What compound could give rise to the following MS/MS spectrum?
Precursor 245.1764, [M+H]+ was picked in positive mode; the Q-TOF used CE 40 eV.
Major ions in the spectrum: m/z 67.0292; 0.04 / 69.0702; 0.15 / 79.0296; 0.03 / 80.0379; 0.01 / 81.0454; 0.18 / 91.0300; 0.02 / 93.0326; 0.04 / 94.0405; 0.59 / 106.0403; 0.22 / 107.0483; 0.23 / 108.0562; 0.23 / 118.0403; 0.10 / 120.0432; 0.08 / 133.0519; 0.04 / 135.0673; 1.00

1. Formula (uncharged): C14H20N4
2. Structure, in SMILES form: CN(c1cnc(C#N)cn1)C1CCCCCCC1
